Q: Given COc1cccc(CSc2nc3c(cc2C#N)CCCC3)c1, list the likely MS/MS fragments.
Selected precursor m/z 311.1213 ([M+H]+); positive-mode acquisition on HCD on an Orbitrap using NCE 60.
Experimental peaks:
30-100%: 91.0538 [C7H7+],121.0643 [C8H9O+]
5-30%: 95.0487 [C6H7O+]
0-5%: 62.0182,65.0382 [C5H5+],78.0460 [C6H6+],79.0208,105.0442,106.0409 [C7H6O+]
